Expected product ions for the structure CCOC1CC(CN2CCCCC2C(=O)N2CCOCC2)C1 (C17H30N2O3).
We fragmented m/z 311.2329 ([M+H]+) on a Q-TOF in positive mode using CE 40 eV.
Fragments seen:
moz:67.0543, abundance:8, ann:C5H7+; moz:83.0493, abundance:6, ann:C5H7O+; moz:84.0808, abundance:19, ann:C5H10N+; moz:85.0645, abundance:6, ann:C5H9O+; moz:96.0814, abundance:6, ann:C6H10N+; moz:150.1283, abundance:8, ann:C10H16N+; moz:196.1699, abundance:100, ann:C12H22NO+
